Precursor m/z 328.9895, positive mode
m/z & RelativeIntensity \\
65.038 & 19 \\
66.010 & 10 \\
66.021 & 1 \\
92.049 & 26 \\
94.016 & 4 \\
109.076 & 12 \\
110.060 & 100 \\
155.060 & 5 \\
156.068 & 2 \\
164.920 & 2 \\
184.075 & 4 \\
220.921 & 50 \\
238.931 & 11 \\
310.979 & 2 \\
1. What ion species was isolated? [M+H]+
2. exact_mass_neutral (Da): 327.9821
3. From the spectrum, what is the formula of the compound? C10H9IN4O
4. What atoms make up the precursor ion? C10H10IN4O+
5. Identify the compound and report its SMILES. c1cccnc1CNC(=O)c1[nH]ncc1I
6. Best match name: 4-iodo-N-(2-pyridinylmethyl)-1H-pyrazole-3-carboxamide
7. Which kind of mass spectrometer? Orbitrap ID-X
8. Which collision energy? 60% (normalized)
